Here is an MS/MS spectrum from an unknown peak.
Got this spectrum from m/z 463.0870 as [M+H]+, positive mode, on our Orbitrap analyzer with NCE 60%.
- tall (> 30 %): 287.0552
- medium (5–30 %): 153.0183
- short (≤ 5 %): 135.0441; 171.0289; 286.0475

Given [M+H]+, one obtains M = 463.0870 - 1.0073 = 462.0797 Da.
Candidate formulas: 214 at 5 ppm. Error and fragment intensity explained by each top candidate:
C16H23N4O6PS2 +0.1 ppm, 100%
C21H18O12 -0.2 ppm, 100%
C19H20F2O9S +0.2 ppm, 100%
C16H15N8O7P -0.9 ppm, 100%
Coverage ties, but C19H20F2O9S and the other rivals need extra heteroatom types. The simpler C21H18O12 is right (-0.2 ppm; RDBE 13).
Key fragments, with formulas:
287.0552 C15H11O6+, loss of an anhydro-hexuronic acid (C6H8O6)
153.0183 C7H5O4+, loss of C14H14O8; flavonoid A-ring RDA ion (1,3A+)
Structural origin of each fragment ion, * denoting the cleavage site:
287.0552 *Oc1cc(-c2cc(=O)c3c(O)cc(O)cc3o2)ccc1O
Classification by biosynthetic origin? Shikimates and Phenylpropanoids / Flavonoids / Flavones
Most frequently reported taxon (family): Lamiaceae
What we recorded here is Luteolin 3'-o-glucuronide, with formula C21H18O12 and SMILES O=c1cc(-c2ccc(O)c(OC3OC(C(=O)O)C(O)C(O)C3O)c2)oc2cc(O)cc(O)c12.
